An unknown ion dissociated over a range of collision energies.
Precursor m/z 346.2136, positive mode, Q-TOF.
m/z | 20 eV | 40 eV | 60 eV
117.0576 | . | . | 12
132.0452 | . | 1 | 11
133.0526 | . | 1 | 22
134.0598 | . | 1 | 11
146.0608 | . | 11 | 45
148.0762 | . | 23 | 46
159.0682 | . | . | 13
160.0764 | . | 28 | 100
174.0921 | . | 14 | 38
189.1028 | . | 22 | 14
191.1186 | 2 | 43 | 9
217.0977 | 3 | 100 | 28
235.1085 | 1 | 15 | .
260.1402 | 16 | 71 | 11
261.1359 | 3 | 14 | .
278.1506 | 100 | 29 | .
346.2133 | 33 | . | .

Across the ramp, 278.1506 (C14H20N3O3+) is the base peak at the low end and 160.0764 (C10H10NO+) at the high end.
{"adduct": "[M+H]+", "fragments": "278.1506 C14H20N3O3+, 260.1402 C14H18N3O2+, 217.0977 C12H13N2O2+, 191.1186 C11H15N2O+, 189.1028 C11H13N2O+, 174.0921 C11H12NO+, 160.0764 C10H10NO+, 159.0682 C10H9NO+", "formula": "C19H27N3O3", "smiles": "O=C(NCCOC1CCCC1)N1CC2CC(C1)c1cccc(=O)n1C2"}
